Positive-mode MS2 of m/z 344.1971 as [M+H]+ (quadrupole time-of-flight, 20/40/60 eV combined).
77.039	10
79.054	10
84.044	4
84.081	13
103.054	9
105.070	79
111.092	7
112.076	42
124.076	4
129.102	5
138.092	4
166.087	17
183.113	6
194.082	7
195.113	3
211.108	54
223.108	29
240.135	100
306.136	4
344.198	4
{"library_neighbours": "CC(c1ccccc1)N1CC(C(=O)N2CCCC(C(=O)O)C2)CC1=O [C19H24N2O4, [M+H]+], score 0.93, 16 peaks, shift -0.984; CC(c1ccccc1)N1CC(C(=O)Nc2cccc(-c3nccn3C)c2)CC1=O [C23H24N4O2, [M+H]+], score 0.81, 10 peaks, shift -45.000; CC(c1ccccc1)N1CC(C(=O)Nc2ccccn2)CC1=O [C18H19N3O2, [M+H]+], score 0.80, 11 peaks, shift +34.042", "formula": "C19H25N3O3", "fragments": "240.135 C11H18N3O3+; 211.108 C10H15N2O3+; 105.070 C8H9+", "smiles": "CC(c1ccccc1)N1CC(C(=O)N2CCCC(C(N)=O)C2)CC1=O"}
